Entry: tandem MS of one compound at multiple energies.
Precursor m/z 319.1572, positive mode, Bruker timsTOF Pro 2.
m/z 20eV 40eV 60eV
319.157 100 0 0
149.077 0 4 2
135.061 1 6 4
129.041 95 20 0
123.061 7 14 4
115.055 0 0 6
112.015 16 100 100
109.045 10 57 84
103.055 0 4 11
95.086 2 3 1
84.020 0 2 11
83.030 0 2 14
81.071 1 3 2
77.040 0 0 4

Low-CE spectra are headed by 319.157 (C16H20FN4O2+); high-CE spectra are headed by 112.015 (C3H2N3O2+).
- which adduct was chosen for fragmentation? [M+H]+
- For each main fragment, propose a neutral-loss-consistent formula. 129.041 C3H5N4O2+, 123.061 C8H8F+, 112.015 C3H2N3O2+, 109.045 C7H6F+, 84.020 C2H2N3O+
- Which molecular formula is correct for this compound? C16H19FN4O2
- SMILES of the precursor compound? O=C(NCC1(c2cccc(F)c2)CCCCC1)c1nc(=O)[nH][nH]1
